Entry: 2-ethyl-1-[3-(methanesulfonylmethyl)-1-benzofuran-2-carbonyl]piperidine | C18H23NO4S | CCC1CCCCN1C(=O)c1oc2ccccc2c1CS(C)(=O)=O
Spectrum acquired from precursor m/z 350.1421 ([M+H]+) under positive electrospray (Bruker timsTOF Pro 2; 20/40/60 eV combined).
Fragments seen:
270.1502 999 C17H20NO2+
159.0452 463 C10H7O2+
131.0500 449 C9H7O+
350.1425 417 C18H24NO4S+
103.0554 95 C8H7+
186.0557 85 C11H8NO2+
174.0556 32 C10H8NO2+
77.0399 24 C6H5+
CCS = 180.6
